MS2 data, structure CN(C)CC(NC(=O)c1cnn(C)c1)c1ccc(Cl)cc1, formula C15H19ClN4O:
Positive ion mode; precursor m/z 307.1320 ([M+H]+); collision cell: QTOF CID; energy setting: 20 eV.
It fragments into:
109.0397 29 C5H5N2O+
182.0737 29 C10H13ClN+
262.0746 100 C13H13ClN3O+
307.1326 23 C15H20ClN4O+
